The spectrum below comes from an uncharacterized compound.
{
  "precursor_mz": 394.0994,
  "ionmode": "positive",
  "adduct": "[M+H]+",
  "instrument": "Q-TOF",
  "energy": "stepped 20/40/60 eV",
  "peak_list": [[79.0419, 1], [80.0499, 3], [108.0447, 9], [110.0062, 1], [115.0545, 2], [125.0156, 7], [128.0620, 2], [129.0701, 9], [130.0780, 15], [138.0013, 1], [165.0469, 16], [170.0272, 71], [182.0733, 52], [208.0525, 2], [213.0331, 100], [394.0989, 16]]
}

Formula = C18H20ClN3O3S
Smiles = CS(=O)(=O)c1cccnc1CNC(=O)N1CCC(c2cccc(Cl)c2)C1
